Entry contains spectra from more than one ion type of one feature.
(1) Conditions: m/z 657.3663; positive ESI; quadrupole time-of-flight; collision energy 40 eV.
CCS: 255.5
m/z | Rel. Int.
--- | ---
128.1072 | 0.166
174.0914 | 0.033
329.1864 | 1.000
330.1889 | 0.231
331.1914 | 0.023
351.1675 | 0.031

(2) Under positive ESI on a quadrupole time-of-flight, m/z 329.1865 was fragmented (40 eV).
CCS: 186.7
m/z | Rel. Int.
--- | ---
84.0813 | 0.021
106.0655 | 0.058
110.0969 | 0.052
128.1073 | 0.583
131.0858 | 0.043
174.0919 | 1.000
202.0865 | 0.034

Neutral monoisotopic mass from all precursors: 328.1795 from 657.3663 as [2M+H]+, 328.1792 from 329.1865 as [M+H]+.
Chemical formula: C19H24N2O3. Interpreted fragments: from the [M+H]+ precursor, 174.0919 C11H12NO+; 131.0858 C10H11+; 128.1073 C7H14NO+; 110.0969 C7H12N+; 106.0655 C7H8N+. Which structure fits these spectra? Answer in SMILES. c1(CC(=O)N2CCOC3CCCC32)ccc(N2CCCC2=O)cc1.
